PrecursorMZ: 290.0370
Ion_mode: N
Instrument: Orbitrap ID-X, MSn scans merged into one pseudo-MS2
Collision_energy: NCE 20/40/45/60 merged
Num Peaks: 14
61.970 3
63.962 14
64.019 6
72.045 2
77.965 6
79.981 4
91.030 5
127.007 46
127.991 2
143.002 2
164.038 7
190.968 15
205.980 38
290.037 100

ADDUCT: [M-H]-
FORMULA: C10H14ClN3O3S
SMILES: CC1(NS(=O)(=O)c2cc(Cl)cnc2N)CCOC1
